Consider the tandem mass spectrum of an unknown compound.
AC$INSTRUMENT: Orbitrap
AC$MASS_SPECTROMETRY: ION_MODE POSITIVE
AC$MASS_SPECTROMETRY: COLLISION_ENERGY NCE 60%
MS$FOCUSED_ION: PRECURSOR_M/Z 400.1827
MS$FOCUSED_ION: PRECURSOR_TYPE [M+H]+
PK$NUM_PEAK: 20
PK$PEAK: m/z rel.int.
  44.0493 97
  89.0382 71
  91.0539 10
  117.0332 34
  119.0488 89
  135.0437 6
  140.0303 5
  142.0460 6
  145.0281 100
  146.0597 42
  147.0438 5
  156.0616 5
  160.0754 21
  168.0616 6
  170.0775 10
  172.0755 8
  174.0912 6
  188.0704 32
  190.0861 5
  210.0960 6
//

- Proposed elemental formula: C22H23F2N3O2
- Elucidated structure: CN1CC(C(=O)N2CCCN(c3ccc(F)c(F)c3)CC2)c2ccccc2C1=O
